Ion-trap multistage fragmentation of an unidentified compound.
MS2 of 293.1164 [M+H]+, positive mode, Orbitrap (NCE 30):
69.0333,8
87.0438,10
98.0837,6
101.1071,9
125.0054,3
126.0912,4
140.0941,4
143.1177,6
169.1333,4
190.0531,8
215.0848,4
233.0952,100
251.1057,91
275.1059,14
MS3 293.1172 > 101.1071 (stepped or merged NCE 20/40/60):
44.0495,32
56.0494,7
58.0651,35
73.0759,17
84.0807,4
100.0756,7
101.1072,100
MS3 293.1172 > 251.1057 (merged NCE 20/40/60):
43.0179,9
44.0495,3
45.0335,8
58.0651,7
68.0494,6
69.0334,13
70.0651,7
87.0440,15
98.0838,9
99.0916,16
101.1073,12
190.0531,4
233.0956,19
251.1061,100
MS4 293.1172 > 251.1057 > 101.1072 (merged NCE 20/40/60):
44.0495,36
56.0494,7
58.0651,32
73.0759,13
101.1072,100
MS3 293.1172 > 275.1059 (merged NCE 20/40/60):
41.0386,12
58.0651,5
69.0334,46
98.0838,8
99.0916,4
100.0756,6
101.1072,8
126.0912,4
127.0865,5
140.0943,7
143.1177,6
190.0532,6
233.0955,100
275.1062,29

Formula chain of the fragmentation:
C11H21N2O5S+ -(C6H8O5S)-> C5H13N2+
C11H21N2O5S+ -(C2H2O)-> C9H19N2O4S+ -(C4H6O4S)-> C5H13N2+
C11H21N2O5S+ -(H2O)-> C11H19N2O4S+
What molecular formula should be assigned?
C11H20N2O5S
Translate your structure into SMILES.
C1CN(C(C)=O)CCN(S(=O)(=O)CCCC(=O)O)C1
